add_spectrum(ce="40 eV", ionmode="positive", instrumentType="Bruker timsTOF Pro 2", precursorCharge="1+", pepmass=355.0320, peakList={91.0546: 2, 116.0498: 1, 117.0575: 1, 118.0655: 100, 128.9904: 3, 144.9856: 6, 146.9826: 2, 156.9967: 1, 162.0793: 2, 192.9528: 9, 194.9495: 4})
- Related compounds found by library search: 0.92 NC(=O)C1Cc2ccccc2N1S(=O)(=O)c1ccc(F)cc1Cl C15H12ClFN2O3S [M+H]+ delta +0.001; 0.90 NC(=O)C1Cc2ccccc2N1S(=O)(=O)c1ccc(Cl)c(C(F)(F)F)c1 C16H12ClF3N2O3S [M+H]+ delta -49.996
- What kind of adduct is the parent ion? [M+H]+
- Elemental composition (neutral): C15H12ClFN2O3S
- Formula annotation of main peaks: 192.9528 C6H3ClFO2S+; 118.0655 C8H8N+
- Calc. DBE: 10
- Translate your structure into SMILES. c1(Cl)ccc(S(=O)(=O)N2c3ccccc3CC2C(N)=O)c(F)c1
